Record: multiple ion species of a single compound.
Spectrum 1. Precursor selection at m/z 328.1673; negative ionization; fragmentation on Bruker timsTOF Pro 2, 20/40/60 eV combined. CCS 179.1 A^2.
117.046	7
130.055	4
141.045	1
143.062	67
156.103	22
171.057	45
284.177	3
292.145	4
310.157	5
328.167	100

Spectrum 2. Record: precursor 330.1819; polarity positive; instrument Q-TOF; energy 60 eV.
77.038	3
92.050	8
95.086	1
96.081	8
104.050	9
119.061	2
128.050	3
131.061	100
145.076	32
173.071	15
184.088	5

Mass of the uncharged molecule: 329.1746 from 328.1673 as [M-H]-; 329.1746 from 330.1819 as [M+H]+.
formula: C18H23N3O3
fragments: from the [M-H]- precursor, 310.157 C18H20N3O2-, 171.057 C10H7N2O-, 156.103 C8H14NO2-, 143.062 C9H7N2-, 117.046 C7H5N2-
smiles: O=C(O)CCC1CCCN(C(=O)CCc2nc3ccccc3[nH]2)C1
